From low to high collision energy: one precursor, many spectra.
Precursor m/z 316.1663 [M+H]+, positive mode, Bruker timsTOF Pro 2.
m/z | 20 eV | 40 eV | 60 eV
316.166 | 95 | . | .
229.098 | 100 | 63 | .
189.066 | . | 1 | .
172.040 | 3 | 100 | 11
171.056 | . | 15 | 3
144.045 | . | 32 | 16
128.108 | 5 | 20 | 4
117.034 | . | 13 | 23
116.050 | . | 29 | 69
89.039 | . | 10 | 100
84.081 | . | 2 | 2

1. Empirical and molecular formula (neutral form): C17H21N3O3
2. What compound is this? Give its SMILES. CC(CN1CCOCC1)NC(=O)c1ocnc1-c1ccccc1
